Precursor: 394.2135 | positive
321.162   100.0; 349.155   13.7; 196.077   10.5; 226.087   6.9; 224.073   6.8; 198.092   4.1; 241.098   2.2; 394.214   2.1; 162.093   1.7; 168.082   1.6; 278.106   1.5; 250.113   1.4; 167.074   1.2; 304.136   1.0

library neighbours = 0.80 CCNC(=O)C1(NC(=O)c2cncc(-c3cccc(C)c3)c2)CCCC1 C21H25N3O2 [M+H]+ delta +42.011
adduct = [M+H]+
neutral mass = 393.2052
formula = C23H27N3O3
fragments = 349.155 C21H21N2O3+, 321.162 C20H21N2O2+, 196.077 C13H10NO+
smiles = CN(C)C(=O)C1(NC(=O)c2cncc(-c3ccc4c(c3)CCO4)c2)CCCCC1
instrument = Bruker timsTOF Pro 2
collision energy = 20/40/60 eV combined
ccs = 207.7
